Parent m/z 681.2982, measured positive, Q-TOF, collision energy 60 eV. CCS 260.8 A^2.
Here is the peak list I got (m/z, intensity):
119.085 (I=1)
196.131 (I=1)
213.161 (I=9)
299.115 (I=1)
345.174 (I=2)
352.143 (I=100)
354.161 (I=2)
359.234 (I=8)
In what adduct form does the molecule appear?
[2M+Na]+
Assigned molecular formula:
C18H20FN3O2
Assigned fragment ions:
352.143 C18H20FN3NaO2+
In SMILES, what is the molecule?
c1(NC(=O)c2ccc(N(C)C)c(F)c2)cc(C(=O)NC)ccc1C
Name:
3-[4-(dimethylamino)-3-fluorobenzamido]-N,4-dimethylbenzamide
